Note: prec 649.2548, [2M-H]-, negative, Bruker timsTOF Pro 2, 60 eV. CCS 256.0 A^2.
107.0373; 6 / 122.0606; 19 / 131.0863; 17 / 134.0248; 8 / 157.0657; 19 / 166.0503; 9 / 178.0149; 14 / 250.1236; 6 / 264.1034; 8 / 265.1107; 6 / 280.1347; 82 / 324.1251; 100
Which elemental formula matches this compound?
C19H19NO4
Give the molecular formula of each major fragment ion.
324.1251 C19H18NO4-; 280.1347 C18H18NO2-; 264.1034 C17H14NO2-; 178.0149 C8H4NO4-; 166.0503 C8H8NO3-; 157.0657 C11H9O-; 131.0863 C10H11-; 122.0606 C7H8NO-
Propose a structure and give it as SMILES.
N(C(=O)C1CC1c1cccc(C)c1)c1ccc(C(=O)O)c(OC)c1
